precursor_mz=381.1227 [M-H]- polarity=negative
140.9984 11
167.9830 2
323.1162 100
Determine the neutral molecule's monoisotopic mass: 382.1295
From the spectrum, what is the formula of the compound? C18H23ClN2O5
Elemental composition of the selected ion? C18H22ClN2O5-
Which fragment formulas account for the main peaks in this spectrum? 323.1162 C16H20ClN2O3-
Structure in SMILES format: O=C(O)COc1ccc(NC(=O)C2COCCN2C2CCCC2)cc1Cl
Which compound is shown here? 2-[2-chloro-4-(4-cyclopentylmorpholine-3-amido)phenoxy]acetic acid
Instrument: Bruker timsTOF Pro 2
Energy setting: 40 eV
CCS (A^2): 220.6
